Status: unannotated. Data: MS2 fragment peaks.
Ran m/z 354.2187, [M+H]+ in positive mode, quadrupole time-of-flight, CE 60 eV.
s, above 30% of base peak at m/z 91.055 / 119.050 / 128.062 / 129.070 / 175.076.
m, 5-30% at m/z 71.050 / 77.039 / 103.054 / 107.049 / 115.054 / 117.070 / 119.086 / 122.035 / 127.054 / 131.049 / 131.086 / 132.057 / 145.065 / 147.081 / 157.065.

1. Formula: C21H27N3O2
2. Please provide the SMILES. CC(C)Cn1ncc(NC(=O)c2cccc(C3CCOC3)c2)c1C1CC1
